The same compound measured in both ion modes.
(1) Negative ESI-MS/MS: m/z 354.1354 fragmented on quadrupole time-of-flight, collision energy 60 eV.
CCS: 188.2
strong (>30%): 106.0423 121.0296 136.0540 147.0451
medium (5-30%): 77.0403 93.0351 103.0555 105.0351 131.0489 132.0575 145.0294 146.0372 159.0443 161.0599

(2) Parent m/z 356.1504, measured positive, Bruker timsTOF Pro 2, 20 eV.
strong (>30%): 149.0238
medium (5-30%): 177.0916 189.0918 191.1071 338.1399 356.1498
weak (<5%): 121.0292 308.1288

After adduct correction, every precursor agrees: 355.1427 from 354.1354 as [M-H]-; 355.1431 from 356.1504 as [M+H]+.
1. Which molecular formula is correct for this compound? C20H21NO5
2. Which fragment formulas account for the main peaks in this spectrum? from the [M+H]+ precursor, 338.1399 C20H20NO4+; 191.1071 C12H15O2+; 189.0918 C12H13O2+; 177.0916 C11H13O2+; 149.0238 C8H5O3+
3. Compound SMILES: COc1cc(CC2CN(C(=O)c3cccc(C(=O)O)c3)C2)cc(OC)c1
